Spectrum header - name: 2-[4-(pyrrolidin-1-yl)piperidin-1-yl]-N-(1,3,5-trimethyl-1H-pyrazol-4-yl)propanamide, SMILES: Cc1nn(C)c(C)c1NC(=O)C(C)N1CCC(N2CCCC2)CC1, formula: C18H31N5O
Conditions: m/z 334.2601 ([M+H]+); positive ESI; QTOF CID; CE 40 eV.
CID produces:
peak 84.082 / 169 "C5H10N+"; peak 98.097 / 338 "C6H12N+"; peak 110.097 / 978 "C7H12N+"; peak 112.113 / 65 "C7H14N+"; peak 124.088 / 115 "C6H10N3+"; peak 124.113 / 136 "C8H14N+"; peak 137.108 / 120 "C8H13N2+"; peak 138.104 / 1000 "C7H12N3+"; peak 152.119 / 476 "C8H14N3+"; peak 180.114 / 255 "C9H14N3O+"; peak 209.141 / 82 "C10H17N4O+"; peak 263.188 / 313 "C14H23N4O+"
